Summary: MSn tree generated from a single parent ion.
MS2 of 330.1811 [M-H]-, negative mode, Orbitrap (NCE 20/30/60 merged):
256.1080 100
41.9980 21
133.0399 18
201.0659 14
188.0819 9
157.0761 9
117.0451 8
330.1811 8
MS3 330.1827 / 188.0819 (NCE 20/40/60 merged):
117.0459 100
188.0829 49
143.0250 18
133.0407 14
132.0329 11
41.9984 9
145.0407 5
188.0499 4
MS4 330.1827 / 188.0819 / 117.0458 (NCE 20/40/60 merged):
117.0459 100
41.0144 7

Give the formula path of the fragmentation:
C18H24N3O3-, minus C8H14O2 gives C10H10N3O-, minus C3H5NO gives C7H5N2-
{"formula": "C18H25N3O3", "smiles": "CC(C)(C)OC(=O)N1CC(Nc2ccccc2NC(=O)C2CC2)C1"}
